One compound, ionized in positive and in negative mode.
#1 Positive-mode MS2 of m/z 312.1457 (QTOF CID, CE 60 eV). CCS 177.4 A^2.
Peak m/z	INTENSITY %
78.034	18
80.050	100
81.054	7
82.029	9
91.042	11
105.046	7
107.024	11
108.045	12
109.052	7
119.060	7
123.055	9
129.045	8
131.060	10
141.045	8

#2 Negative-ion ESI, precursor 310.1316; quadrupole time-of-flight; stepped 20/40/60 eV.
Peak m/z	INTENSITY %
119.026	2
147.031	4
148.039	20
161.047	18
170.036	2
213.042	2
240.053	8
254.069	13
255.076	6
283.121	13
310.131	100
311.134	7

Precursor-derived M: 311.1384 from 312.1457 as [M+H]+, 311.1389 from 310.1316 as [M-H]-.
Question: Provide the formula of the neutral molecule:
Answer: C16H17N5O2
Question: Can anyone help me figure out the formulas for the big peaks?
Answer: from the [M-H]- precursor, 283.121 C15H15N4O2-, 254.069 C12H8N5O2-, 240.053 C11H6N5O2-, 161.047 C7H5N4O-, 147.031 C6H3N4O-
Question: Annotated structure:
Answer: c1(CNc2ncnc3onc(C)c23)ccnc(OCC2CC2)c1
Question: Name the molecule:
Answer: N-{[2-(cyclopropylmethoxy)pyridin-4-yl]methyl}-3-methyl-[1,2]oxazolo[5,4-d]pyrimidin-4-amine
